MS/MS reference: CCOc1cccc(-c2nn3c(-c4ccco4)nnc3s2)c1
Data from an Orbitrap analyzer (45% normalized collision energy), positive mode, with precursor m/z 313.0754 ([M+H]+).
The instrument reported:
81.0334 / 50; 91.0541 / 53 C7H7+; 94.0286 / 100; 105.0446 / 27; 106.0650 / 41; 109.0647 / 36 C7H9O+; 117.0572 / 29; 134.0475 / 52; 161.0710 / 55; 162.0789 / 30; 226.0615 / 33; 285.0446 / 44 C13H9N4O2S+
